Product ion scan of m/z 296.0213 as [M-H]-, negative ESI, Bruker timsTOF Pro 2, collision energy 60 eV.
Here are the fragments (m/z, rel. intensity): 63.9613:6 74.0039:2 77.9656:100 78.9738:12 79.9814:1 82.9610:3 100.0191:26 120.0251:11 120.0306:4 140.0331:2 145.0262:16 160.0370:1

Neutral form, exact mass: 297.0283. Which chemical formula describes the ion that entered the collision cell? C10H9F3NO4S-. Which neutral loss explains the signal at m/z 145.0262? C3H5NO4S. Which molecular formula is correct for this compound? C10H10F3NO4S. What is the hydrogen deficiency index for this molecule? 5. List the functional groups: carboxylic acid, sulfonamide, benzene ring, trifluoromethyl. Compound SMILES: C(F)(F)(F)c1ccccc1S(=O)(=O)NCCC(=O)O. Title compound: 3-[2-(trifluoromethyl)benzenesulfonamido]propanoic acid.
